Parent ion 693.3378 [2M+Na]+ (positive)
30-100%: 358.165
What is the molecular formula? C19H21N5O. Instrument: Bruker timsTOF Pro 2. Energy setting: 20 eV. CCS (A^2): 258.2.
